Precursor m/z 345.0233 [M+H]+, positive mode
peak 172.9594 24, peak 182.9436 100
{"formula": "C16H13BrN2O2", "fragments": "182.9436 C7H4BrO+", "rdbe": "11", "name": "3-bromo-N-(1-methyl-2-oxo-2,3-dihydro-1H-indol-5-yl)benzamide", "smiles": "CN1C(=O)Cc2cc(NC(=O)c3cccc(Br)c3)ccc21", "instrument": "Orbitrap ID-X", "collision_energy": "NCE 60%"}
